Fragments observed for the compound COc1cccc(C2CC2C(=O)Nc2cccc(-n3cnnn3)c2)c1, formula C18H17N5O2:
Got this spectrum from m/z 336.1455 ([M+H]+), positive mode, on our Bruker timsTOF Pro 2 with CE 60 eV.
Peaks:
91.055,44 (C7H7+)
103.055,14 (C8H7+)
105.045,21
107.060,17
115.055,67 (C9H7+)
117.046,14
119.060,12
127.055,32 (C10H7+)
128.063,17 (C10H8+)
131.049,100 (C9H7O+)
132.057,52
134.072,19
144.057,24
157.066,13 (C11H9O+)
160.053,41
CCS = 176.9
